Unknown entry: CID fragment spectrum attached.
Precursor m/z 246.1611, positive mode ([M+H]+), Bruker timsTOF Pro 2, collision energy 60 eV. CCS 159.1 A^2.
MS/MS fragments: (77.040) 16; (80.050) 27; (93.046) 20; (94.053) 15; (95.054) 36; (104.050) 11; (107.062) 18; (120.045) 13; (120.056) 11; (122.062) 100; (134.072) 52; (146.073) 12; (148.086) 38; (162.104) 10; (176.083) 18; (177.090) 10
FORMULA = C14H19N3O
GROUPS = furan
SMILES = Cc1cc(-c2nnc3n2CC(C)(C)CC3)c(C)o1
